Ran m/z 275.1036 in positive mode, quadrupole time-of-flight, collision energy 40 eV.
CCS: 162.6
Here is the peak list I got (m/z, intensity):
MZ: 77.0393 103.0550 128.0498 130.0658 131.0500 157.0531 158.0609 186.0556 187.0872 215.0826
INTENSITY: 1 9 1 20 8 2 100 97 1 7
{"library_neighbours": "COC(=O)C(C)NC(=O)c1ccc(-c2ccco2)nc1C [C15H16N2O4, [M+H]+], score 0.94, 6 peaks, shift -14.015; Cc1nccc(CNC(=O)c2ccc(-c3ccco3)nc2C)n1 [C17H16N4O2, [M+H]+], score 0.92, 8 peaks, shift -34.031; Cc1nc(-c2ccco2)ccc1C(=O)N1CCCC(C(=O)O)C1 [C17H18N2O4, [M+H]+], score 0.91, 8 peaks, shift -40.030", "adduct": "[M+H]+", "neutral_mass": "274.0954", "candidate_formulas": "C10H21F2O2PS (-1.7 ppm), C14H14N2O4 (+3.5 ppm), C8H16F2N2O6 (-4.8 ppm), C12H11FN6O (-5.5 ppm), C9H15ClN6O2 (+6.6 ppm); 33 CHNOPSFCl formulas within 10 ppm", "formula": "C14H14N2O4", "fragments": "215.0826 C12H11N2O2+; 186.0556 C11H8NO2+; 158.0609 C10H8NO+; 130.0658 C9H8N+", "smiles": "COC(=O)CNC(=O)c1ccc(-c2ccco2)nc1C", "name": "methyl 2-{[6-(furan-2-yl)-2-methylpyridin-3-yl]formamido}acetate"}
